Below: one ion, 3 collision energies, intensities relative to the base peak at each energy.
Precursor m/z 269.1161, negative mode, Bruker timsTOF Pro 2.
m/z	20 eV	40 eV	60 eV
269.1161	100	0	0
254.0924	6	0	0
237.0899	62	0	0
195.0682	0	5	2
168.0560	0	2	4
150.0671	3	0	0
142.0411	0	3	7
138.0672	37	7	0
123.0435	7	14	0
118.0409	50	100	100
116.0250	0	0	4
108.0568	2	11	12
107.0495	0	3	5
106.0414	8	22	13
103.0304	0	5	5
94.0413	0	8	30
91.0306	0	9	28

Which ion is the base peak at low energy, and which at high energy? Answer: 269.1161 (C13H13N6O-) and 118.0409 (C6H4N3-), respectively.
What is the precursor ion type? [M-H]-
Formula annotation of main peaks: 237.0899 C12H9N6-; 138.0672 C6H8N3O-; 118.0409 C6H4N3-; 108.0568 C5H6N3-; 106.0414 C5H4N3-; 94.0413 C4H4N3-; 91.0306 C5H3N2-
Formula: C13H14N6O
SMILES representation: COC1CC(c2ncn[nH]2)N(c2ccc(C#N)nc2)C1
